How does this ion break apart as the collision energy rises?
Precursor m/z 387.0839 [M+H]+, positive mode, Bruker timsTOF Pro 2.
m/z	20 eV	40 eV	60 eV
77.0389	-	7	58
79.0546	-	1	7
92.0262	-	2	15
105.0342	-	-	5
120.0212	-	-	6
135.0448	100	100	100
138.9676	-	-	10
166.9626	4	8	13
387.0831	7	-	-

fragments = 166.9626 C7H3OS2+, 138.9676 C6H3S2+, 135.0448 C8H7O2+, 92.0262 C6H4O+, 77.0389 C6H5+
formula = C19H18N2O3S2
smiles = COc1ccccc1C(=O)N1CCN(C(=O)c2cc3sccc3s2)CC1
